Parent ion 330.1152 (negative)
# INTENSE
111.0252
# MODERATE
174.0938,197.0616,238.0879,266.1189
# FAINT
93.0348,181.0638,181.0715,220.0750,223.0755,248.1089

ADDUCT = [M-H]-
FORMULA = C18H18FNO4
FRAGMENTS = 266.1189 C17H16NO2-, 238.0879 C15H12NO2-, 197.0616 C10H10FO3-, 111.0252 C6H4FO-
RDBE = 10
GROUPS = carboxylic acid, tertiary amine, benzene ring, aryl fluoride
SMILES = O=C(O)C1c2ccccc2OCCN1CCOc1ccccc1F
INSTRUMENT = Bruker timsTOF Pro 2
COLLISION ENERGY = 20 eV
CCS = 178.1
